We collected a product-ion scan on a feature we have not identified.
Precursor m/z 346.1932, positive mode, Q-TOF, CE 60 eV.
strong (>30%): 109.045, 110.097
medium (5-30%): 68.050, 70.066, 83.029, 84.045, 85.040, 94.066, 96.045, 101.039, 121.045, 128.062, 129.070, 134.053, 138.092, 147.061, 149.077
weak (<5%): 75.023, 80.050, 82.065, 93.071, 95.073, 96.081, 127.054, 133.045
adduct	[M+H]+
neutral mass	345.1853
precursor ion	C19H25FN3O2+
fragments	121.045 C8H6F+, 110.097 C7H12N+, 109.045 C7H6F+
diagnostic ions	109.045 = fluorobenzyl; 70.066 = pyrrolinium (proline/pyrrolidine immonium)
formula	C19H24FN3O2
rdbe	9
groups	lactam; urea; benzene ring; aryl fluoride
smiles	CC1CC1N1CC(NC(=O)NC2(c3cccc(F)c3)CCC2)CC1=O
name	3-[1-(3-fluorophenyl)cyclobutyl]-1-[1-(2-methylcyclopropyl)-5-oxopyrrolidin-3-yl]urea
